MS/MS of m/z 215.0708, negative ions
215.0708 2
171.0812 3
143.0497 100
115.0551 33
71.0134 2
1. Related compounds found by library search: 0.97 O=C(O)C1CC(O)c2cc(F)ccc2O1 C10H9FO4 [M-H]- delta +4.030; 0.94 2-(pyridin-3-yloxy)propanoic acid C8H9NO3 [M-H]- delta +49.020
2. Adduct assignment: [M-H]-
3. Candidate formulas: C7H13N4O2P (+2.1 ppm), C13H12O3 (-2.6 ppm), C5H14ClFN4O2 (-4.0 ppm); 7 CHNOPSFCl formulas within 5 ppm
4. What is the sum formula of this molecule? C13H12O3
5. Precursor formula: C13H11O3-
6. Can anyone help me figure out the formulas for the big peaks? 171.0812 C12H11O-, 143.0497 C10H7O-, 115.0551 C9H7-
7. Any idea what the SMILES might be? CC(Oc1ccc2ccccc2c1)C(=O)O
8. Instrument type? Orbitrap ID-X, MSn scans merged into one pseudo-MS2
9. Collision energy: merged NCE 15/20/40/60
